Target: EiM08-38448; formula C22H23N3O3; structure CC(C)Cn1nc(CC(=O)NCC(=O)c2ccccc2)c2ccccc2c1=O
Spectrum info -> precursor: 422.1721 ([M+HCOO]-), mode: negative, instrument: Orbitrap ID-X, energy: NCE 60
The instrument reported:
44.9976 [99]  102.0340 [100]  158.0472 [65]  159.0551 [22]  160.0391 [16]  172.0629 [19]  184.0263 [10]  215.1173 [18]
